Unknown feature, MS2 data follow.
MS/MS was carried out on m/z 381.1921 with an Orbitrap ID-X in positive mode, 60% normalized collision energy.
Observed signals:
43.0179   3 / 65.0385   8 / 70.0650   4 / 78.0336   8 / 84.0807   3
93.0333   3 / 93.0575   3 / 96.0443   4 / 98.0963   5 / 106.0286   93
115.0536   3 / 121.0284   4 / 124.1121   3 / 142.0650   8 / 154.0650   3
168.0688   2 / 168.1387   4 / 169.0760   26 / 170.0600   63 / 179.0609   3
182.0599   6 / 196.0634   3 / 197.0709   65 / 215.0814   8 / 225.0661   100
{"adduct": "[M+H]+", "formula": "C21H24N4O3", "smiles": "CCC(=O)N1CCCN(C(=O)c2cccc(NC(=O)c3cccnc3)c2)CC1"}
